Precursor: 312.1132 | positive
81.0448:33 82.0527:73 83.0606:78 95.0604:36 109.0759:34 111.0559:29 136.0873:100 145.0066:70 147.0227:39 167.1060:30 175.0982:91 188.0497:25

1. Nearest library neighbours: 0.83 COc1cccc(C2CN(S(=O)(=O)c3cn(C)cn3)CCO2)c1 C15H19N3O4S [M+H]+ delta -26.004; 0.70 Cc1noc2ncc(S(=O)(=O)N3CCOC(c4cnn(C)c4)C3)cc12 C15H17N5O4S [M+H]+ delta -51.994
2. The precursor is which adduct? [M+H]+
3. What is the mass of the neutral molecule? 311.1052
4. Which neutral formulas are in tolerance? C12H17N5O3S (+2.3 ppm), C7H17F4N5O2S (+6.5 ppm), C12H20ClF2N3S (+7.9 ppm); 40 CHNOPSFCl formulas within 10 ppm
5. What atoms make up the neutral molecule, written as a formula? C12H17N5O3S
6. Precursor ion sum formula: C12H18N5O3S+
7. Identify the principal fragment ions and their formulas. 145.0066 C4H5N2O2S+, 136.0873 C7H10N3+, 95.0604 C5H7N2+, 83.0606 C4H7N2+, 82.0527 C4H6N2+
8. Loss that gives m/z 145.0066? C8H13N3O
9. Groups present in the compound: sulfonamide; morpholine; imidazole; pyrazole
10. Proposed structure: Cn1cnc(S(=O)(=O)N2CCOC(c3cnn(C)c3)C2)c1
11. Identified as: 4-[(1-methyl-1H-imidazol-4-yl)sulfonyl]-2-(1-methyl-1H-pyrazol-4-yl)morpholine
12. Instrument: Bruker timsTOF Pro 2
13. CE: 40 eV
14. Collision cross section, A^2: 166.7
